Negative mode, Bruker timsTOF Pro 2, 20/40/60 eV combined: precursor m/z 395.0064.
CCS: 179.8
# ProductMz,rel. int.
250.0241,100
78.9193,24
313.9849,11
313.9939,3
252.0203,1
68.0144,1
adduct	[M-H]-
neutral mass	396.0143
precursor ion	C16H16BrN2O3S-
fragments	313.9849 C12H13BrNO2S-; 250.0241 C12H13BrN-; 78.9193 Br-
diagnostic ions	78.9193 = bromide
formula	C16H17BrN2O3S
rdbe	9
groups	aniline nitrogen; sulfonamide; benzene ring; aryl bromide
smiles	O=S(=O)(Cc1ccon1)N1c2ccc(Br)cc2C2CCCCC21
